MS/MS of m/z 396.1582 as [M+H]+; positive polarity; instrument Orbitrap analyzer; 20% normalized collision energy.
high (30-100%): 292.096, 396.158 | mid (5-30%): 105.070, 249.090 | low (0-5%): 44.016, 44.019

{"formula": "C21H22ClN5O", "fragments": "292.096 C13H15ClN5O+; 249.090 C12H14ClN4+; 105.070 C8H9+", "smiles": "CC(NC(=O)N1CCn2c(Cc3ccccc3Cl)nnc2C1)c1ccccc1"}
